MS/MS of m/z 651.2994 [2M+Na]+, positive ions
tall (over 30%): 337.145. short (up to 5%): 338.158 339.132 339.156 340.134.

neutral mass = 314.1543
formula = C17H19FN4O
instrument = Bruker timsTOF Pro 2
collision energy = stepped 20/40/60 eV
ccs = 266.7
